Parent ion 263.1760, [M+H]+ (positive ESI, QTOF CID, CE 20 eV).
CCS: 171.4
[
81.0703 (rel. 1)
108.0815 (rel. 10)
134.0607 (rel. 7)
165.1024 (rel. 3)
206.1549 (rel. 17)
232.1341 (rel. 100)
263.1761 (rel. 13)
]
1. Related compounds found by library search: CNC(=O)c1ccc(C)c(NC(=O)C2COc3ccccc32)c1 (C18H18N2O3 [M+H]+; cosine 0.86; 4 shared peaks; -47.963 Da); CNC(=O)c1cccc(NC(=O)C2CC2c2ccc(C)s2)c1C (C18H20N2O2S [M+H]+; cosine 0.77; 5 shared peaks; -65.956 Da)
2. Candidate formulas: C8H22N8S (-0.3 ppm), C12H23FN2O3 (-2.1 ppm), C15H22N2O2 (+2.3 ppm), C14H27ClO2 (-4.7 ppm); 7 CHNOPSFCl formulas within 10 ppm
3. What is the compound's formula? C15H22N2O2
4. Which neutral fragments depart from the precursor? CH5N (methylamine) to 232.1341
5. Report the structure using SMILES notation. CNC(=O)c1cccc(NC(=O)CCC(C)C)c1C
